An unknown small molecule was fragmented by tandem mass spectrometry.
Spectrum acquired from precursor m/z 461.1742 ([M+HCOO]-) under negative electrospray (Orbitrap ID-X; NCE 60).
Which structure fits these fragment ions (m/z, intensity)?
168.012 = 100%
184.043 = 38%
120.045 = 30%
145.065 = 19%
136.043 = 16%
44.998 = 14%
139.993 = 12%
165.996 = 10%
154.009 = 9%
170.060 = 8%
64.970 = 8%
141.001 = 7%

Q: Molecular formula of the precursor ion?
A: C23H29N2O6S-
Q: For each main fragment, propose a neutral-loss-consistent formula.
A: 184.043 C8H10NO2S-, 168.012 C7H6NO2S-, 145.065 C10H9O-, 139.993 C6H4O2S-, 136.043 C4H10NO2S-
Q: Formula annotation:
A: C22H28N2O4S
Q: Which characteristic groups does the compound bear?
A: amide, alcohol, sulfonamide, benzene ring
Q: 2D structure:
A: CCN(CC)S(=O)(=O)c1ccc(CNC(=O)C2(O)CCc3ccccc3C2)cc1
